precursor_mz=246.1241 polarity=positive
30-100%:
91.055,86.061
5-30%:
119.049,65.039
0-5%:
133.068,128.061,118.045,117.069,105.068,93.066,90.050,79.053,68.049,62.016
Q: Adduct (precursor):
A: [M+H]+
Q: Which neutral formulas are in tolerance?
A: C13H15N3O2 (+1.6 ppm), C10H19ClF3N (+4.1 ppm), C8H15F4N3O (+6.9 ppm); 10 CHNOPSFCl formulas within 10 ppm
Q: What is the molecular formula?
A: C13H15N3O2
Q: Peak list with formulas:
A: 91.055 C7H7+; 86.061 C4H8NO+
Q: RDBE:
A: 8
Q: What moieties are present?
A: secondary amine, benzene ring, morpholine
Q: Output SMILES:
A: Cc1cccc(-c2nc(C3COCCN3)no2)c1
Q: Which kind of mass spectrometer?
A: Bruker timsTOF Pro 2
Q: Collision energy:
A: 60 eV
Q: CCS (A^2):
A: 162.2
